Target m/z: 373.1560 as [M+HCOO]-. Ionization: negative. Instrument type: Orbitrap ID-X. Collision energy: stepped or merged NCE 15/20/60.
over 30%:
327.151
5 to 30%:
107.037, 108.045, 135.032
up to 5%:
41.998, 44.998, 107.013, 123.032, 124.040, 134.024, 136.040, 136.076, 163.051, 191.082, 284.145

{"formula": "C19H21FN2O2", "smiles": "Cc1cc(=O)[nH]cc1C(=O)N1CCCC(c2ccc(F)cc2)CC1"}
